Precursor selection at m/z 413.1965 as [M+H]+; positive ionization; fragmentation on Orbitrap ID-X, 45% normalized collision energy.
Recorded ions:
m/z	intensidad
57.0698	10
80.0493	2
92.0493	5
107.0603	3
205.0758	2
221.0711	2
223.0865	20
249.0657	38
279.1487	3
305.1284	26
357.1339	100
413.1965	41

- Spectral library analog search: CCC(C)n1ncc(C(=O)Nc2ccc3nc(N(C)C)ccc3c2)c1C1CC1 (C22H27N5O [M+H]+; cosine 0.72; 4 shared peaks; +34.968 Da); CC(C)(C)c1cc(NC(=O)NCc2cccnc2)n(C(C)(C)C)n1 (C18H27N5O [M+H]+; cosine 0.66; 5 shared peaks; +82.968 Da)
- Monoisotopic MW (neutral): 412.1899
- Predicted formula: C25H24N4O2
- Annotate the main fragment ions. 357.1339 C21H17N4O2+, 305.1284 C19H17N2O2+, 249.0657 C15H9N2O2+
- Structurally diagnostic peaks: 57.0698 = butyl cation
- What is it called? 4-[4-(2-METHYLPROPYL)-3-OXO-3,4-DIHYDROQUINOXALIN-2-YL]-N-[(PYRIDIN-4-YL)METHYL]BENZAMIDE
- Top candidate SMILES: CC(C)Cn1c(=O)c(-c2ccc(C(=O)NCc3ccncc3)cc2)nc2ccccc21
